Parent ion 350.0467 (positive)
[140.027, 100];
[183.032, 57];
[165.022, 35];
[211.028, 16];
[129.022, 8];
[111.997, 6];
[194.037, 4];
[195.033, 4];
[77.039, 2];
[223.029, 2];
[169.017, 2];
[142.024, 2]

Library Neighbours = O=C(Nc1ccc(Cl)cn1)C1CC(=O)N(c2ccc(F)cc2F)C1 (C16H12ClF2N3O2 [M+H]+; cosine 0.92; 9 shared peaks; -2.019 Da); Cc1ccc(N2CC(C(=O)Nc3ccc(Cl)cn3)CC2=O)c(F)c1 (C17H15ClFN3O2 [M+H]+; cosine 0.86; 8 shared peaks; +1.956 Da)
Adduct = [M+H]+
Formula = C16H13Cl2N3O2
Groups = amide, lactam, benzene ring, pyridine, aryl chloride
Smiles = O=C(Nc1ccc(Cl)cn1)C1CC(=O)N(c2ccccc2Cl)C1
Instrument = Bruker timsTOF Pro 2
Collision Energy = 40 eV
Ccs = 175.6
